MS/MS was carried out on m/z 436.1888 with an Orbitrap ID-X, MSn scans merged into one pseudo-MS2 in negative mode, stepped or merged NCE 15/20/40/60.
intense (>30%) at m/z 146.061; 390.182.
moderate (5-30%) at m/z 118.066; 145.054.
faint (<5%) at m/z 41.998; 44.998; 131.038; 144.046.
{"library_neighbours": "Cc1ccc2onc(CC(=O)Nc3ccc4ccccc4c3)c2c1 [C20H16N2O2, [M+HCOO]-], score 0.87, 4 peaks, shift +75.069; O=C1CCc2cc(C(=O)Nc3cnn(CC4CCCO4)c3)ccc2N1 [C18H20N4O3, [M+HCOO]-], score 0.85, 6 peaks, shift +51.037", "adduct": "[M+HCOO]-", "neutral_mass": "391.1896", "candidate_formulas": "C11H28F2N7O4P (-0.6 ppm), C23H25N3O3 (+2.6 ppm), C15H30ClN7OS (-3.9 ppm); 40 CHNOPSFCl formulas within 5 ppm", "formula": "C23H25N3O3", "precursor_ion": "C24H26N3O5-", "smiles": "C(=O)(c1ccc(C)cc1)N1CCC(NC(=O)Cc2ccc3c(c2)NC(=O)C3)CC1"}
